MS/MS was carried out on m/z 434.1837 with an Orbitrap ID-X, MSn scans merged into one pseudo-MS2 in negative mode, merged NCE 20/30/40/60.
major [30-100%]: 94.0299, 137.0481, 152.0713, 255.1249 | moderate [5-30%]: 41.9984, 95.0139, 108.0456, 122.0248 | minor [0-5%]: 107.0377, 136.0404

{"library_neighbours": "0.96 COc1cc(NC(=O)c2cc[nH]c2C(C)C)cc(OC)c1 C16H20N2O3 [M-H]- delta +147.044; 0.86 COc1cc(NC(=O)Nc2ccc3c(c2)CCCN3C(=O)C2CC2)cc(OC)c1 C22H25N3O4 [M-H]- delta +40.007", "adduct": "[M-H]-", "neutral_mass": "435.1907", "candidate_formulas": "C14H27FN9O4P (+0.5 ppm), C23H25N5O4 (+0.7 ppm), C21H33ClF2NO2P (+1.0 ppm), C16H22F5N9 (-2.0 ppm), C19H32F2N3O2PS (-2.6 ppm); 70 CHNOPSFCl formulas within 5 ppm", "formula": "C23H25N5O4", "fragments": "255.1249 C14H15N4O-; 152.0713 C8H10NO2-; 137.0481 C7H7NO2-; 136.0404 C7H6NO2-; 108.0456 C6H6NO-; 107.0377 C6H5NO-; 41.9984 CNO-", "diagnostic_ions": "41.9984 = cyanate", "smiles": "COc1cc(NC(=O)Nc2cccc(-c3ccc(N4CCOCC4)nn3)c2)cc(OC)c1", "name": "3-(3,5-DIMETHOXYPHENYL)-1-{3-[6-(MORPHOLIN-4-YL)PYRIDAZIN-3-YL]PHENYL}UREA"}
